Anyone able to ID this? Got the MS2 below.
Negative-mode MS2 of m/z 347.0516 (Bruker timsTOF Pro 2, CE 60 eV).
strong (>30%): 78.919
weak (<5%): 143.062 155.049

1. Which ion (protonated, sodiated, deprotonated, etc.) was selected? [M-H]-
2. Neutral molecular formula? C15H17BrN4O
3. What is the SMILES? O=C(Nc1cc(C)nn1-c1cccc(Br)c1)C1CCNC1
